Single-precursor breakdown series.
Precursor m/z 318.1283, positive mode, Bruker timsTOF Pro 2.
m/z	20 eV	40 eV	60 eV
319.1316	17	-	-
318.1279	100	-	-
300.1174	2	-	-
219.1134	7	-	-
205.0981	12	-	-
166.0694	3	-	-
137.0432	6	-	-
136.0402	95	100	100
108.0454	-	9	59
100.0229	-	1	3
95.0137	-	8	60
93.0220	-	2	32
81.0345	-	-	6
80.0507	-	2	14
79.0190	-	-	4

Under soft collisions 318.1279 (C16H20N3O2S+) leads; under hard collisions 136.0402 (C7H6NO2+) leads.
Give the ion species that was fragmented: [M+H]+
Can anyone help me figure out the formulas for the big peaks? 205.0981 C11H13N2O2+; 136.0402 C7H6NO2+; 108.0454 C6H6NO+; 93.0220 C5H3NO+; 80.0507 C5H6N+
Write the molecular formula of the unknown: C16H19N3O2S
Best-matching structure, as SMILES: Cc1csc(C2CCCCN2C(=O)c2ccc(OC)nc2)n1
Name: 2-methoxy-5-[2-(4-methyl-1,3-thiazol-2-yl)piperidine-1-carbonyl]pyridine
